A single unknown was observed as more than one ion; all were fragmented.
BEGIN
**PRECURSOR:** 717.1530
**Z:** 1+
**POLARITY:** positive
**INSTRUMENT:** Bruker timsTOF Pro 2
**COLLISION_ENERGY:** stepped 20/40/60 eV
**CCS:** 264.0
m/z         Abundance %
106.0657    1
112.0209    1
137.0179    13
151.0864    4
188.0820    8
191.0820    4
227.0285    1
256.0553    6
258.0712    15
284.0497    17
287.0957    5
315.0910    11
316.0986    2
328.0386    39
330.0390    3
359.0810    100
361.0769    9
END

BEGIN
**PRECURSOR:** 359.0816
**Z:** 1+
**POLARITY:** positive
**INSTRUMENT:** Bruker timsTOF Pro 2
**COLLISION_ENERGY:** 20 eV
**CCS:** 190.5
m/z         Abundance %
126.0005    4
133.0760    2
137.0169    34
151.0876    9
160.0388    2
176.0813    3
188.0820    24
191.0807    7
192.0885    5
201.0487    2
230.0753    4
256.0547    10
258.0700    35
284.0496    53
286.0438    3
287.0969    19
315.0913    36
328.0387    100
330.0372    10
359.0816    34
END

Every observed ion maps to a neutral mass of 358.0729 from 717.1530 as [2M+H]+; 358.0743 from 359.0816 as [M+H]+.
Formula	C16H14N4O4S
Fragments	from the [M+H]+ precursor, 328.0387 C15H10N3O4S+, 315.0913 C15H15N4O2S+, 284.0496 C14H10N3O2S+, 258.0700 C13H12N3OS+, 137.0169 C6H5N2S+
Smiles	CNC(=O)c1ccc(NC(=O)Cn2c(-c3cccs3)noc2=O)cc1
